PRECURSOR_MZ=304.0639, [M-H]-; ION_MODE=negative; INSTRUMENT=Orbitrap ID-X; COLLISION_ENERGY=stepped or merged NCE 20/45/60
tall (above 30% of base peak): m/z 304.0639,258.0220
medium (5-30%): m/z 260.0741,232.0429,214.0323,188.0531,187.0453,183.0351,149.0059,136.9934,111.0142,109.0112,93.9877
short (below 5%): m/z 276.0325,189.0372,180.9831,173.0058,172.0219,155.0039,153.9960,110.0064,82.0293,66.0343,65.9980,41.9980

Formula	C15H15NO4S
Fragments	260.0741 C14H14NO2S-, 258.0220 C13H8NO3S-, 232.0429 C12H10NO2S-
Rdbe	9
Smiles	c1(O)c(C(=O)OCC)c(C)[nH]c(=O)c1Sc1ccccc1
